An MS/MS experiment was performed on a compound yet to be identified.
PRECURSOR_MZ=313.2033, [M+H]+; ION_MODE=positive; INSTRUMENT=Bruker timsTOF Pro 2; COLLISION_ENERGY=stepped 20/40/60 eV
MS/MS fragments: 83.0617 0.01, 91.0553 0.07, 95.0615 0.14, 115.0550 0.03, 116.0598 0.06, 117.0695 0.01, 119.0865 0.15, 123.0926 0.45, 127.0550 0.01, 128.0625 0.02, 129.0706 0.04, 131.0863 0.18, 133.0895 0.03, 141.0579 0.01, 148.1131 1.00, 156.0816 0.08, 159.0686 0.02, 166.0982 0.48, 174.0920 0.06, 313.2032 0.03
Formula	C18H24N4O
Smiles	Cc1cc(CC(C)NC(=O)N2CCc3c(C)cccc3C2)n[nH]1
